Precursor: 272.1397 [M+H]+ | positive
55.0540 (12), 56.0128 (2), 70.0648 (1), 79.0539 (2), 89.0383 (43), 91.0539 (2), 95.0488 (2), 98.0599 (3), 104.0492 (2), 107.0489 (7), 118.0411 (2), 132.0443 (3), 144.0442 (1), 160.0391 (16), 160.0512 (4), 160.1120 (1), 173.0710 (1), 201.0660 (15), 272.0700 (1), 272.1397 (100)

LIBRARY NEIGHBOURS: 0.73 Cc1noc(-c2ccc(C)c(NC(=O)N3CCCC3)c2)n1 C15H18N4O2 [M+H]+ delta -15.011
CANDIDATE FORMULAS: C15H17N3O2 (+1.3 ppm), C9H23Cl2N5 (-2.3 ppm), C13H22NO3P (-4.8 ppm); 10 CHNOPSFCl formulas within 5 ppm
FORMULA: C15H17N3O2
PRECURSOR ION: C15H18N3O2+
FRAGMENTS: 201.0660 C11H9N2O2+, 132.0443 C8H6NO+, 107.0489 C7H7O+, 89.0383 C7H5+, 55.0540 C4H7+
NEUTRAL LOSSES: C4H9N (pyrrolidine) to 201.0660
GROUPS: amide, benzene ring, pyrrolidine
SMILES: Cc1nnc(Cc2ccc(C(=O)N3CCCC3)cc2)o1
INSTRUMENT: Orbitrap ID-X
COLLISION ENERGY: stepped or merged NCE 15/20/60
